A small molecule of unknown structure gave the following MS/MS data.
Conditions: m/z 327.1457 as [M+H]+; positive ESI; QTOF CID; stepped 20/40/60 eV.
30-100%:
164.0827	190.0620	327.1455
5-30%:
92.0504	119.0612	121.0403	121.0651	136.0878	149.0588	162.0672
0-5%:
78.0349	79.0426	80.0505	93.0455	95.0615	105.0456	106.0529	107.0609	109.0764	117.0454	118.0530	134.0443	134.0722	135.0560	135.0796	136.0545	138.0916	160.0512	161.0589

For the [M+H]+ case the neutral comes to 327.1457 - 1.0073 = 326.1384 Da.
We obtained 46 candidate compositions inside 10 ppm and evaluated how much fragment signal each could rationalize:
C17H18N4O3 +1.6 ppm, 100%
C14H19FN4O4 -1.9 ppm, 100%
C14H22N4O3S -8.7 ppm, 100%
Fragment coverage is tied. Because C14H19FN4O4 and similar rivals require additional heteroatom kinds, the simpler C17H18N4O3 is chosen (+1.6 ppm; RDBE 11).
Sub-formulas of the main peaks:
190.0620 C9H8N3O2+, loss of C8H11NO
164.0827 C8H10N3O+, loss of C9H9NO2
162.0672 C8H8N3O+, loss of C9H11NO2
136.0878 C7H10N3+, loss of C10H9NO3
121.0651 C8H9O+, loss of C9H10N4O2
119.0612 C7H7N2+, loss of C10H12N2O3
92.0504 C6H6N+, loss of C11H13N3O3
Observed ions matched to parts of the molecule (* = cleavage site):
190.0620 *C(=O)Nc1cc(-c2ccco2)nn1C
164.0827 *Nc1cc(-c2ccco2)nn1C
162.0672 *Nc1cc(-c2ccco2)nn1C
121.0651 *Cc1cccc(OC)c1
Structure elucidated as COc1cccc(CNC(=O)Nc2cc(-c3ccco3)nn2C)c1; its formula is C17H18N4O3.
